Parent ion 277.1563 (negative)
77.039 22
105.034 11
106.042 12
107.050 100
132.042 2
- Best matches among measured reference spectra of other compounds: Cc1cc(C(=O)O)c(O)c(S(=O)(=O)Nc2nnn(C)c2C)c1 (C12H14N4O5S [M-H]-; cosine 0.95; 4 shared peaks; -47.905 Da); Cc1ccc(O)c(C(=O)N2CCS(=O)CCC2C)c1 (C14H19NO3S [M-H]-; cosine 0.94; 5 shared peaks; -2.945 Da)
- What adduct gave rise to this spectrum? [M-H]-
- Which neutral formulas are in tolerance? C15H22N2O3 (+1.9 ppm), C13H24F2N2S (+2.7 ppm), C13H27O4P (-4.0 ppm), C8H19FN8O2 (+7.5 ppm), C15H22F4 (-7.9 ppm); 12 CHNOPSFCl formulas within 10 ppm
- Composition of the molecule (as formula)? C15H22N2O3
- Assign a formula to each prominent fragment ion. 107.050 C7H7O-, 106.042 C7H6O-, 105.034 C7H5O-, 77.039 C6H5-
- 2D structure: Cc1ccc(O)c(C(=O)NCCCN2CCOCC2)c1
- MS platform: Bruker timsTOF Pro 2
- Collision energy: 60 eV
- Collision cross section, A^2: 171.8
